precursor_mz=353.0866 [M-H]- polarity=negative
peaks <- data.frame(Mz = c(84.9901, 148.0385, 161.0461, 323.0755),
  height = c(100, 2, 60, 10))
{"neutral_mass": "354.0940", "formula": "C15H13F3N4O3", "precursor_ion": "C15H12F3N4O3-", "rdbe": "10", "smiles": "c1ccc(C(CO)Nc2ncnc3onc(C)c23)c(OC(F)(F)F)c1", "instrument": "Orbitrap ID-X", "collision_energy": "NCE 30%"}
